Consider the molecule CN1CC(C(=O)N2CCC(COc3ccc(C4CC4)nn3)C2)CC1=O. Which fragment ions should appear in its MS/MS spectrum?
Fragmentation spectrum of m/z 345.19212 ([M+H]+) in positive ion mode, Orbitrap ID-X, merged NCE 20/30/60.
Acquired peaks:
44.04933 6 C2H6N+
55.05395 6 C4H7+
56.04921 10 C3H6N+
67.05387 4 C5H7+
84.08047 78 C5H10N+
98.05971 11 C5H8NO+
137.07073 10 C7H9N2O+
138.09109 6 C8H12NO+
166.08612 12 C9H12NO2+
209.12837 77 C11H17N2O2+
302.14992 29 C16H20N3O3+
345.19137 100 C18H25N4O3+
